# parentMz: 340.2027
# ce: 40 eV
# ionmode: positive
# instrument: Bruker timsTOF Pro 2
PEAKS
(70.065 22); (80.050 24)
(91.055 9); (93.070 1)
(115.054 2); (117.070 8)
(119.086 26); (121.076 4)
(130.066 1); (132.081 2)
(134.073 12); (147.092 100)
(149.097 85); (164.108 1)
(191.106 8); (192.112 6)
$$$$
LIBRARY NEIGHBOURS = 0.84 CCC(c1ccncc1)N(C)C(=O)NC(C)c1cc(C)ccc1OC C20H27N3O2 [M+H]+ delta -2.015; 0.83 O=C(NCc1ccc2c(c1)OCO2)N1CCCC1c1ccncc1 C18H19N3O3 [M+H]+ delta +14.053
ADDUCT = [M+H]+
FORMULA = C20H25N3O2
FRAGMENTS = 149.097 C10H13O+, 147.092 C9H11N2+, 119.086 C9H11+, 80.050 C5H6N+, 70.065 C4H8N+
DIAGNOSTIC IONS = 91.055 = benzyl/tropylium; 70.065 = pyrrolinium (proline/pyrrolidine immonium)
NAME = N-[1-(2-methoxy-5-methylphenyl)ethyl]-2-(pyridin-4-yl)pyrrolidine-1-carboxamide
SMILES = COc1ccc(C)cc1C(C)NC(=O)N1CCCC1c1ccncc1
